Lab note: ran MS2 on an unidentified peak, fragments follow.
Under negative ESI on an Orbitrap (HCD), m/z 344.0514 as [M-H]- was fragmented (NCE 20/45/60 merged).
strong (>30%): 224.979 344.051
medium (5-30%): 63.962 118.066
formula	C18H16ClNO2S
smiles	CC(NS(=O)(=O)c1ccc(Cl)c2ccccc12)c1ccccc1
